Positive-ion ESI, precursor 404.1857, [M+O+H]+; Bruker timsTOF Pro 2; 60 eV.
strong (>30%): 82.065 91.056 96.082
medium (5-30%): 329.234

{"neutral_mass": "387.1826", "formula": "C20H26ClN5O", "fragments": "96.082 C6H10N+; 91.056 C7H7+; 82.065 C5H8N+", "diagnostic_ions": "91.056 = benzyl/tropylium", "smiles": "Cn1cc(Cl)c(CNC(=O)N2CCC3(CCN(Cc4ccccc4)C3)C2)n1"}
